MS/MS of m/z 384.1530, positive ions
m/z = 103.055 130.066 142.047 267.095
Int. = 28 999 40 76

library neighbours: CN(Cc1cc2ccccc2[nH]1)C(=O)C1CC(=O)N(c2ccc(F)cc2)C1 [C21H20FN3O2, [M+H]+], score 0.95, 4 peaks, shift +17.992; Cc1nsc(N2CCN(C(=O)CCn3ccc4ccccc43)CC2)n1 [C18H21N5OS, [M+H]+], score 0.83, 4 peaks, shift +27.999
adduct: [M+H]+
neutral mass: 383.1445
formula: C21H19F2N3O2
fragments: 267.095 C13H13F2N2O2+, 142.047 C7H6F2N+
smiles: CN(Cc1cc2ccccc2[nH]1)C(=O)C1CC(=O)N(c2c(F)cccc2F)C1
name: 1-(2,6-difluorophenyl)-N-[(1H-indol-2-yl)methyl]-N-methyl-5-oxopyrrolidine-3-carboxamide
instrument: Bruker timsTOF Pro 2
collision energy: 20/40/60 eV combined
ccs: 181.3
